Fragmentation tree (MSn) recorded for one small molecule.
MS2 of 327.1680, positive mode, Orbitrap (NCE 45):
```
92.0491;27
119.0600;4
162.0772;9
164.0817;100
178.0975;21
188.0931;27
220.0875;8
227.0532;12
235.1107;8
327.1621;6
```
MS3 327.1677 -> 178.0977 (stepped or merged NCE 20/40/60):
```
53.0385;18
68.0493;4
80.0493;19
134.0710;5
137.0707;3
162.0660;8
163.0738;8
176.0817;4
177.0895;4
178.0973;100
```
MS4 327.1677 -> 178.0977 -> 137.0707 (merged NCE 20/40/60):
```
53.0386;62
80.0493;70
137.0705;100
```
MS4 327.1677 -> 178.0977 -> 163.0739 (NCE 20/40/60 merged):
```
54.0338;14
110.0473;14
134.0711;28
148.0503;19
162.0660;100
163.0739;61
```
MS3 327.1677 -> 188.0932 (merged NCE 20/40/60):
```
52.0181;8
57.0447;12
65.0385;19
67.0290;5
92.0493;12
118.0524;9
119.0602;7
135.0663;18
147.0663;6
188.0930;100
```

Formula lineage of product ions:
C15H19N8O+ -(C6H7N5)-> C9H12N3O+ -(C2H3N)-> C7H9N2O+
C15H19N8O+ -(C6H7N5)-> C9H12N3O+ -(CH3)-> C8H9N3O+
C15H19N8O+ -(C6H9N3O)-> C9H10N5+
adduct	[M+H]+
formula	C15H18N8O
smiles	Cc1nnc2ccc(N3CC(N(C)c4nccn(C)c4=O)C3)nn12
